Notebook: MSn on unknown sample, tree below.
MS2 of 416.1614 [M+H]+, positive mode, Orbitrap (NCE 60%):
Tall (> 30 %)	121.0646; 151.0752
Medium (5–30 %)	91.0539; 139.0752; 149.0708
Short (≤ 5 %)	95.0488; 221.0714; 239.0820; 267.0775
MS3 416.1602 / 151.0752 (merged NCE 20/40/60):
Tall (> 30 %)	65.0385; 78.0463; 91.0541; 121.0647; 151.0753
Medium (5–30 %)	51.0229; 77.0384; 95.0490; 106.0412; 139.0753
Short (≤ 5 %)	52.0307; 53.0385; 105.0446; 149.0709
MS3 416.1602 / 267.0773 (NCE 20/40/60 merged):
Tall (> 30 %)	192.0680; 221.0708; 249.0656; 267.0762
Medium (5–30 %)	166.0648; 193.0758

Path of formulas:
C24H22N3O4+, minus C15H11N3O2 gives C9H11O2+
formula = C24H21N3O4
smiles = c1(OC)ccc(CNC(=O)c2nn(-c3ccccc3)c3ccccc3c2=O)c(OC)c1
